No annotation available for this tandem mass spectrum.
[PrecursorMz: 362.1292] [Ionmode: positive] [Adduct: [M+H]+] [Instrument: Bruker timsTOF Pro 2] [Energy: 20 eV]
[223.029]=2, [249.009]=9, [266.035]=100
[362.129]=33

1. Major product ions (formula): 266.035 C9H8N5O3S+, 249.009 C9H5N4O3S+
2. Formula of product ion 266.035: C9H8N5O3S+
3. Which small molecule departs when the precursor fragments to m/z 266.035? C7H12
4. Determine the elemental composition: C16H19N5O3S
5. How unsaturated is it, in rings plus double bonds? 10
6. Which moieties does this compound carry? amide; sulfonamide; benzene ring
7. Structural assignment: O=C(NC1CCCCCC1)c1nc2n(n1)-c1ccccc1S(=O)(=O)N2
